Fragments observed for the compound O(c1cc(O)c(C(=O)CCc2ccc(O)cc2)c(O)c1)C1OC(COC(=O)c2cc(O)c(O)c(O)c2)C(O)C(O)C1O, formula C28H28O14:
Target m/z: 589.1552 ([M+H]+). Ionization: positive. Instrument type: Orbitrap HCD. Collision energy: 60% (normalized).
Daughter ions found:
81.0331 / 11
97.0281 / 7
107.0487 / 81
127.0387 / 12
143.0337 / 8
151.0386 / 8
153.0179 / 100
169.0494 / 16
